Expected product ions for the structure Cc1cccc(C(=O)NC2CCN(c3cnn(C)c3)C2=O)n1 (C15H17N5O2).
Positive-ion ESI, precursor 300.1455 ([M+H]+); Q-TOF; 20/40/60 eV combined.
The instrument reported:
**>30%** 92.050,164.082,300.146
**5-30%** 65.039,95.060,108.056,110.071,120.045,122.072,136.051,136.087,163.087,282.135
**<5%** 96.056,119.061,137.071
Collision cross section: 171.6
